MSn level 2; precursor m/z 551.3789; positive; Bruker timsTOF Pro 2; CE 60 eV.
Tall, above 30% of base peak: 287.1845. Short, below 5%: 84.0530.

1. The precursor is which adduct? [2M+Na]+
2. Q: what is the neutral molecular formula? C14H24N4O
3. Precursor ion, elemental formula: C28H48N8NaO2+
4. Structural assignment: CC(C)n1ccc(C(=O)N2CCN(C)C(C)(C)C2)n1
5. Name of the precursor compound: 1,2,2-trimethyl-4-[1-(propan-2-yl)-1H-pyrazole-3-carbonyl]piperazine
